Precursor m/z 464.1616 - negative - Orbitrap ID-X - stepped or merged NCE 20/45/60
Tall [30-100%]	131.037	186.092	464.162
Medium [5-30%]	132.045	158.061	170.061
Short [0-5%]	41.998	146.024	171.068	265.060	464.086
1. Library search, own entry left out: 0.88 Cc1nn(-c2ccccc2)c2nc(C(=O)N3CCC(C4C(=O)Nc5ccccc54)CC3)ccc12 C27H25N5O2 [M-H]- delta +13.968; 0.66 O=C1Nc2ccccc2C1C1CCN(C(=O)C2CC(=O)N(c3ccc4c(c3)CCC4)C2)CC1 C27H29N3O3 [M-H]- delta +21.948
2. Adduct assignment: [M-H]-
3. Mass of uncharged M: 465.1689
4. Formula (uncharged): C28H23N3O4
5. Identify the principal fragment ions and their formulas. 186.092 C12H12NO-, 170.061 C11H8NO-, 158.061 C10H8NO-, 132.045 C8H6NO-, 131.037 C8H5NO-
6. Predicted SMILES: C1(C2C(=O)Nc3ccccc32)CCN(C(=O)c2cccc(N3C(=O)c4ccccc4C3=O)c2)CC1
